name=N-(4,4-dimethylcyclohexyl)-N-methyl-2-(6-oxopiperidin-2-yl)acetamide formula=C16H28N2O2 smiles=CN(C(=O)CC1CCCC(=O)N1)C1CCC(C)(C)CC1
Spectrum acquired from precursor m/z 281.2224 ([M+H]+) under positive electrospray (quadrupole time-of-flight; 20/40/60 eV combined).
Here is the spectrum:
69.070, 6%;
70.065, 5%;
74.060, 7%;
98.060, 58%;
111.117, 2%;
140.071, 6%;
142.159, 8%;
171.113, 42%;
184.170, 8%;
281.223, 100%
